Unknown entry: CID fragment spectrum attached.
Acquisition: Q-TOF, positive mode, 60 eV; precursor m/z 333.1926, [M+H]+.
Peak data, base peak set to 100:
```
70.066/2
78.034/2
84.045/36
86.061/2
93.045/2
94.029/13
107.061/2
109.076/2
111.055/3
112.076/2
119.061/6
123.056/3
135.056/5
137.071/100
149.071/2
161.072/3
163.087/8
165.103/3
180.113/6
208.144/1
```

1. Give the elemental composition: C17H24N4O3
2. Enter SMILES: CCOc1cccc(N2CCN(C(=O)CC3CCC(=O)N3)CC2)n1
